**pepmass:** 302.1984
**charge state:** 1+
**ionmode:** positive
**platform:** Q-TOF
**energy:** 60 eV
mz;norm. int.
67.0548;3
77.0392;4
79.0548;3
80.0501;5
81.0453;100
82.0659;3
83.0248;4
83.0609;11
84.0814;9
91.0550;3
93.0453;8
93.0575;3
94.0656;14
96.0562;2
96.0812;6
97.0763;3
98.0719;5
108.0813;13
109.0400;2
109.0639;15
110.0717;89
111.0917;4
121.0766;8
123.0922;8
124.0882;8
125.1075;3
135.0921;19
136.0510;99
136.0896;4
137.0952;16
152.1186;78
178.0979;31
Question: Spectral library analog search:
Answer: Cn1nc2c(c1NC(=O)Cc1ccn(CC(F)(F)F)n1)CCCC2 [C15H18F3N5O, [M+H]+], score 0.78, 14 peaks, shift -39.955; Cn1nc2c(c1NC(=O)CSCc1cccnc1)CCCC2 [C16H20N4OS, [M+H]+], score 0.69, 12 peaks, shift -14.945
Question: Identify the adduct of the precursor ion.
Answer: [M+H]+
Question: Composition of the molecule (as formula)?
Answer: C16H23N5O
Question: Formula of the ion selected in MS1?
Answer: C16H24N5O+
Question: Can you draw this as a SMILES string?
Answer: C(C(=O)Nc1c2c(nn1C)CCCC2)c1ccn(C(C)C)n1
